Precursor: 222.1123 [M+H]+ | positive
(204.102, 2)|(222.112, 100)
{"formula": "C12H15NO3", "rdbe": "6", "groups": "carboxylic acid, pyridine", "smiles": "O=C(O)c1cc2c([nH]c1=O)CCC(C)(C)C2", "instrument": "Orbitrap ID-X", "collision_energy": "NCE 20%"}
